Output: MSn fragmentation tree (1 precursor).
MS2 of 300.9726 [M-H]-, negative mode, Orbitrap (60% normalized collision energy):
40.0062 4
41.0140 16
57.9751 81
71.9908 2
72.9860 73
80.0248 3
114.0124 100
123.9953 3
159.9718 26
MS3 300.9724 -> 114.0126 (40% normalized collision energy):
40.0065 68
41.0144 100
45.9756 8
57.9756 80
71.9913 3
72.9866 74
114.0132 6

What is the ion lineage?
C10H7Cl2N4OS- -(C7H3Cl2NO)-> C3H4N3S-
FORMULA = C10H8Cl2N4OS
SMILES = Cc1nnc(NC(=O)Nc2ccc(Cl)c(Cl)c2)s1
